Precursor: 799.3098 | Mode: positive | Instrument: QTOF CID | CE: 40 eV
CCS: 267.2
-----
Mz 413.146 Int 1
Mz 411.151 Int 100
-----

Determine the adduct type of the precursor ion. [2M+Na]+
What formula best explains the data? C18H23F3N2O4
Composition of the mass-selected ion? C36H46F6N4NaO8+
